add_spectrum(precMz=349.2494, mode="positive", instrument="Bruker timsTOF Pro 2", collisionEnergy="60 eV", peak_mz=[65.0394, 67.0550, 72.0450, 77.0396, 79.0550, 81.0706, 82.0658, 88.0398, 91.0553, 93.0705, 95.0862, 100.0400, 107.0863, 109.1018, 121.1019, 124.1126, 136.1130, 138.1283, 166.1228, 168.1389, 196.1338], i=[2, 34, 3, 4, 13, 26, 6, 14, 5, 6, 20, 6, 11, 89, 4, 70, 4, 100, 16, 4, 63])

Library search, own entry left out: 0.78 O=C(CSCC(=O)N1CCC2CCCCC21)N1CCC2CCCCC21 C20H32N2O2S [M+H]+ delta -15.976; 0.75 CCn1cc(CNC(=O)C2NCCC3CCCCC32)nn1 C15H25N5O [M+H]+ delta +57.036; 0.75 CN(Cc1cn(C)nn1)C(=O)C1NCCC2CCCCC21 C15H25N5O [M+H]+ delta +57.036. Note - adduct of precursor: [M+H]+. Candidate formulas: C20H32N2O3 (+2.4 ppm), C19H37ClO3 (-2.9 ppm), C17H36N2O3S (-7.3 ppm), C20H35ClF2 (+7.4 ppm); 17 CHNOPSFCl formulas within 10 ppm. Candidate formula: C20H32N2O3. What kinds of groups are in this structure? amide, pyrrolidine. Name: 1-(octahydro-1H-indol-1-yl)-2-[2-(octahydro-1H-indol-1-yl)-2-oxoethoxy]ethan-1-one. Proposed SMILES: C(OCC(=O)N1CCC2CCCCC21)C(=O)N1CCC2CCCCC21.
